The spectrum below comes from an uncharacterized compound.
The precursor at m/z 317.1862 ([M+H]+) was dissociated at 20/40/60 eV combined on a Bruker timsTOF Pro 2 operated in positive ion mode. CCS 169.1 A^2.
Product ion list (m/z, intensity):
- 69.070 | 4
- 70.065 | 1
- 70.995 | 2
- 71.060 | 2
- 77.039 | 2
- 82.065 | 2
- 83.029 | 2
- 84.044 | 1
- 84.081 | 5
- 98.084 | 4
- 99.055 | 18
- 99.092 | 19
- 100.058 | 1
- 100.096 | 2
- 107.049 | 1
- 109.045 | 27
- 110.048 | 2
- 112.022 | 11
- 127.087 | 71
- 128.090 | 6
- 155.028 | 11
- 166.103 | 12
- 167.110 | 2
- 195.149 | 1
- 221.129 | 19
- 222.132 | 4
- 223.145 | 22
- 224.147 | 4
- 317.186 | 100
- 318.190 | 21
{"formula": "C18H24N2O3", "groups": "amide, carbamate, benzene ring", "name": "phenyl 4-(3-cyclopropylpropanoyl)-1,4-diazepane-1-carboxylate", "smiles": "O=C(CCC1CC1)N1CCCN(C(=O)Oc2ccccc2)CC1"}
